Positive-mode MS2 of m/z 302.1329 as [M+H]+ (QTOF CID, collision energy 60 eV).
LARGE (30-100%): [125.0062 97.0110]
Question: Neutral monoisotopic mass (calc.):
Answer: 301.1249
Question: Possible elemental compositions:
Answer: C16H19N3OS (+2.5 ppm), C14H21FNO3P (+4.4 ppm), C8H23N5O3S2 (+4.6 ppm), C13H17F2N3O3 (+6.1 ppm); 33 CHNOPSFCl formulas within 10 ppm
Question: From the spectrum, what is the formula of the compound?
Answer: C16H19N3OS
Question: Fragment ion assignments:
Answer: 125.0062 C6H5OS+; 97.0110 C5H5S+
Question: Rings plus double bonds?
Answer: 9
Question: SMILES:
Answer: n1ccccc1CN1CCN(C(=O)c2csc(C)c2)CC1
